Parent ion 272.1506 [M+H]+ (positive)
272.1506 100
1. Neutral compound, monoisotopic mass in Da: 271.1433
2. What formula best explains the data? C14H17N5O
3. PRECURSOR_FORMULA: C14H18N5O+
4. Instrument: Orbitrap ID-X
5. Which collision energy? NCE 20
